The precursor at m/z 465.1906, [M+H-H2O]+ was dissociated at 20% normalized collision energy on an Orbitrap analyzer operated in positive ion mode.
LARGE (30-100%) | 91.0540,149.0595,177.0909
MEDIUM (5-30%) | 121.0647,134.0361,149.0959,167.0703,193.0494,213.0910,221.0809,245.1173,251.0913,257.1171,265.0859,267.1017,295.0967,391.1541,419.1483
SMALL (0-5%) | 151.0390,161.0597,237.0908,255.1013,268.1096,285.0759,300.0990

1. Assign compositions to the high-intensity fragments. 419.1483 C25H23O6+; 267.1017 C17H15O3+; 265.0859 C17H13O3+; 257.1171 C16H17O3+; 221.0809 C12H13O4+; 177.0909 C11H13O2+; 149.0595 C9H9O2+; 91.0540 C7H7+
2. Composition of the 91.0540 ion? C7H7+
3. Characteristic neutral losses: C2H6O (ethanol) to 419.1483
4. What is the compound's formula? C27H30O8
5. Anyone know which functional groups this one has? ester, alcohol, methoxy, benzene ring
6. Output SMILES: CCOC(=O)C(Oc1ccccc1OC)C(O)c1cc(OC)c(OCc2ccccc2)c(OC)c1
